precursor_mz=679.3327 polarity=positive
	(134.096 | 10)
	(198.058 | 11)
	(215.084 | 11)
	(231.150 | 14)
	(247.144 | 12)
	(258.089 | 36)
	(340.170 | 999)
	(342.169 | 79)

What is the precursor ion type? [2M+H]+. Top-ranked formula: C16H25N3O3S. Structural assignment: CN(C)S(=O)(=O)c1ccc(CNC(=O)NC2CCCCC2)cc1. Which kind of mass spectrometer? Bruker timsTOF Pro 2. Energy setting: 40 eV. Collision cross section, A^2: 258.2.
